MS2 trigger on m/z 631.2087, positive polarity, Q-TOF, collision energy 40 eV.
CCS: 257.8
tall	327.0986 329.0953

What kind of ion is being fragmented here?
[2M+Na]+
Give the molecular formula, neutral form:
C15H17ClN4O
